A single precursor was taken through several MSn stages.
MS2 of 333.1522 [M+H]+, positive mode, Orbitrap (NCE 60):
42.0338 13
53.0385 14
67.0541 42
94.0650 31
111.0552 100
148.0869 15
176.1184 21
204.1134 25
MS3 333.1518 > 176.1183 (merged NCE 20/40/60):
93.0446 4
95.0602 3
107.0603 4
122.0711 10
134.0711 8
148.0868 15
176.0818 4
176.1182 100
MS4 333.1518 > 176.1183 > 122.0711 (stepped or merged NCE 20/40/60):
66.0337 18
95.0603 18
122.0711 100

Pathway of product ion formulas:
C17H19F2N4O+ -(C7H5F2NO)-> C10H14N3+ -(C4H6)-> C6H8N3+
Formula: C17H18F2N4O
Smiles: Cc1ccc(N2CCCC(C(=O)Nc3ccc(F)cc3F)C2)nn1
